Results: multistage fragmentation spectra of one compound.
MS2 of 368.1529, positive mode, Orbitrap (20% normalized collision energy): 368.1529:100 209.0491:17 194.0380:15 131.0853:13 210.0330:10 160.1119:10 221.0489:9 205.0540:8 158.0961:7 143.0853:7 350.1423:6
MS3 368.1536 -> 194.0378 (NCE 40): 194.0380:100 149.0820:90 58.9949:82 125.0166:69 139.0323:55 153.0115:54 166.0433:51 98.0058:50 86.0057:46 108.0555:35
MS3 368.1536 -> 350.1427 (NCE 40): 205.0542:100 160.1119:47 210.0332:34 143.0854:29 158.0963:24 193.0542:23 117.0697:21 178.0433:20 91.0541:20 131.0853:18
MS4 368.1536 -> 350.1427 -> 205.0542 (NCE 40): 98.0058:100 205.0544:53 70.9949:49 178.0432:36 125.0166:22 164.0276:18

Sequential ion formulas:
C19H22N5OS+ -(C11H14N2)-> C8H8N3OS+
C19H22N5OS+ -(H2O)-> C19H20N5S+ -(C10H11N)-> C9H9N4S+
{"adduct": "[M+H]+", "formula": "C19H21N5OS", "smiles": "Cn1cc(-c2nc(C(=O)N3CC(CN)C(c4ccccc4)C3)cs2)cn1"}
